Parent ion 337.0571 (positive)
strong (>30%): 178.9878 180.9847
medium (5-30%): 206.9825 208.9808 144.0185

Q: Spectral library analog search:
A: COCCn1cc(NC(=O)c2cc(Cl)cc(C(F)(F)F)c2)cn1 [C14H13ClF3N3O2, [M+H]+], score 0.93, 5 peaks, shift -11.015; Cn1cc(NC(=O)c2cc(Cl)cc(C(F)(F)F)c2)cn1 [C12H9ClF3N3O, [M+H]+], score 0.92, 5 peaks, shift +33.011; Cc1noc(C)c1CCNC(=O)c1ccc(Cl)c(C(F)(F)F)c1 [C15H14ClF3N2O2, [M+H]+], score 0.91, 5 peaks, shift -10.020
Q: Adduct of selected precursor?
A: [M+H]+
Q: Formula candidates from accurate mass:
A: C13H12ClF3N2O3 (+2.9 ppm), C7H13ClF3N6O2P (+6.0 ppm), C11H20ClF2O3PS (-8.7 ppm); 114 CHNOPSFCl formulas within 10 ppm
Q: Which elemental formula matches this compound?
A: C13H12ClF3N2O3
Q: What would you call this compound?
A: 4-[3-chloro-5-(trifluoromethyl)benzoyl]morpholine-2-carboxamide
Q: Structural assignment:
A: NC(=O)C1CN(C(=O)c2cc(Cl)cc(C(F)(F)F)c2)CCO1
Q: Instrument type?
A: Bruker timsTOF Pro 2
Q: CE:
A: 60 eV
Q: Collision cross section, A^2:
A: 171.4
